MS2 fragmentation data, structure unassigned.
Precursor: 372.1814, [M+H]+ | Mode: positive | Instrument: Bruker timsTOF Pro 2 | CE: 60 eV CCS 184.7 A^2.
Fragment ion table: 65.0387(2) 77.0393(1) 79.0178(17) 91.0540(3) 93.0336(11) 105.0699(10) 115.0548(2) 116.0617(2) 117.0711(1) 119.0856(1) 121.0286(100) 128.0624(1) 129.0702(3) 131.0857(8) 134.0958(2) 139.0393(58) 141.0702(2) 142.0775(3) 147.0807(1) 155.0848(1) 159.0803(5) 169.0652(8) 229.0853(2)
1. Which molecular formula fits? C21H25NO5
2. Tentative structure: Cc1ccc(C2OCCCC2C(=O)N(C)Cc2cc(C(=O)O)c(C)o2)cc1
